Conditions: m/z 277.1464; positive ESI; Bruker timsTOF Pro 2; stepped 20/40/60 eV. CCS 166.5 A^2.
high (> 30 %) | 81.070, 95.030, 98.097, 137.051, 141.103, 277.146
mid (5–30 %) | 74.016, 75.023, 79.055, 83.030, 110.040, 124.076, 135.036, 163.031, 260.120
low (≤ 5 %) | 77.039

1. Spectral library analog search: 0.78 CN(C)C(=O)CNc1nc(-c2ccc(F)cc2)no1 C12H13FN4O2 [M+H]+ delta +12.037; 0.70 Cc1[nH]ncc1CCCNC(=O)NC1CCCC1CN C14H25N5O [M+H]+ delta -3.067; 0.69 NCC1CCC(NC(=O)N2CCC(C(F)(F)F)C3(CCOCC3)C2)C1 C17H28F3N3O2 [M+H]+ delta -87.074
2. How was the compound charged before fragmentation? [M+H]+
3. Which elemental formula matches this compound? C14H17FN4O
4. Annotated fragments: 137.051 C7H6FN2+, 98.097 C6H12N+, 95.030 C6H4F+
5. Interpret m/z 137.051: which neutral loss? C7H12N2O
6. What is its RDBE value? 8
7. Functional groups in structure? primary amine; benzene ring; aryl fluoride
8. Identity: rac-N-{[(1R,3S)-3-aminocyclopentyl]methyl}-3-(4-fluorophenyl)-1,2,4-oxadiazol-5-amine
9. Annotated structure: NC1CCC(CNc2nc(-c3ccc(F)cc3)no2)C1
